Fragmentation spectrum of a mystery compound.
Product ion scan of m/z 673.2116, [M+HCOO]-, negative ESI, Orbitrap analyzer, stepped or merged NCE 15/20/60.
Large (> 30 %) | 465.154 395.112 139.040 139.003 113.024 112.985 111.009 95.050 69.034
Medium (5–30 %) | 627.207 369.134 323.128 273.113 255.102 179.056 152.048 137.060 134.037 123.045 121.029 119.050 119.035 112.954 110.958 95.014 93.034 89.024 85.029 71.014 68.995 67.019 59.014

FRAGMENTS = 465.154 C26H25O8-; 395.112 C22H19O7-; 69.034 C4H5O-
DIAGNOSTIC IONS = 113.024 = hexuronic-acid or hexose ring fragment; 59.014 = acetate or sugar cross-ring ion
FORMULA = C32H36O13
RDBE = 15
CLASS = Macrolides and analogues
SMILES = c1cc2ccc1CCOC(=O)CC1C(=COC(OC3OC(CO)C(O)C(O)C3O)C1=CC)C(=O)OCCc1ccc(O)c(c1)O2
REPORTED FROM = Fraxinus uhdei
